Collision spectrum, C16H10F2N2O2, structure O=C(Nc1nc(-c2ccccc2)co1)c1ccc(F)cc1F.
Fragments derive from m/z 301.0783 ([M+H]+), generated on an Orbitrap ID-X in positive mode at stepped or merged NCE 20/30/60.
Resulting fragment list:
111.024, 2; 131.030, 7; 141.014, 100; 162.055, 10; 301.078, 50
